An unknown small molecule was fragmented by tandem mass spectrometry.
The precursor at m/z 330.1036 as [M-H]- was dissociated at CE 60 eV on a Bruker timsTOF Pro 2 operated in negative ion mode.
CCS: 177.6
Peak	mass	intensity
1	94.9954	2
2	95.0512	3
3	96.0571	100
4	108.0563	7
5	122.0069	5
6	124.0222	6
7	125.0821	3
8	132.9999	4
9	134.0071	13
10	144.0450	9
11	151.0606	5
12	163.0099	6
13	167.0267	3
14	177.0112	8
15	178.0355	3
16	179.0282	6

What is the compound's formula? C15H17N5O2S. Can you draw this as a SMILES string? S1c2ccc(C(=O)NCCc3n[nH]c(C)n3)cc2NC(=O)C1C.
